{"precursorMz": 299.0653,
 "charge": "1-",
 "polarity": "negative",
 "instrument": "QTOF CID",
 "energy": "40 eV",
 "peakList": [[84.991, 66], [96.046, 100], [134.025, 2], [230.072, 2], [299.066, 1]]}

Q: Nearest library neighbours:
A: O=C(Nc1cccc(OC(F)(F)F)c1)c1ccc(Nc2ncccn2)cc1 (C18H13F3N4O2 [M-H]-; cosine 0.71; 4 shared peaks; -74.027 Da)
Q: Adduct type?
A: [M-H]-
Q: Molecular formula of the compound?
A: C13H11F3N2O3
Q: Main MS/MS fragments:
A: 96.046 C5H6NO-, 84.991 CF3O-
Q: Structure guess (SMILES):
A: Cc1nc(C)c(C(=O)Nc2ccc(OC(F)(F)F)cc2)o1
